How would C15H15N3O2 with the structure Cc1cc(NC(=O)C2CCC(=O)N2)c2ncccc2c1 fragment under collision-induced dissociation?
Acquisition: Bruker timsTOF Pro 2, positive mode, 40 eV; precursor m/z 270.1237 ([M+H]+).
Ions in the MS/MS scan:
[
84.045|49 "C4H6NO+"
142.066|3 "C10H8N+"
144.068|17 "C9H8N2+"
159.092|100 "C10H11N2+"
169.076|41 "C11H9N2+"
197.107|2 "C13H13N2+"
]
